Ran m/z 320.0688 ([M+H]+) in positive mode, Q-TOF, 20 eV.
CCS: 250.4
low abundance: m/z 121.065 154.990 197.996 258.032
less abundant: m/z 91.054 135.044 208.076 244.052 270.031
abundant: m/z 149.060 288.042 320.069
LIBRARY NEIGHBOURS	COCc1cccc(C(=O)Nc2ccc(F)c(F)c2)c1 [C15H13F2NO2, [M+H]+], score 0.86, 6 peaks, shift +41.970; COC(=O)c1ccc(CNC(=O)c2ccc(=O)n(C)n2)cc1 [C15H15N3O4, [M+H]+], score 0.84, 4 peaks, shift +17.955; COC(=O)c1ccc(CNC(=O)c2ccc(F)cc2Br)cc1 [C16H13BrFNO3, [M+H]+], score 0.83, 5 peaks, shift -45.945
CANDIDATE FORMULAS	C16H14ClNO4 (+1.2 ppm), C14H10F5NO2 (-5.2 ppm), C13H11FN5O2P (-6.0 ppm); 74 CHNOPSFCl formulas within 10 ppm
FORMULA	C16H14ClNO4
FRAGMENTS	288.042 C15H11ClNO3+, 244.052 C14H11ClNO+, 149.060 C9H9O2+, 135.044 C8H7O2+, 91.054 C7H7+
SMILES	COCc1cccc(C(=O)Nc2ccc(C(=O)O)c(Cl)c2)c1
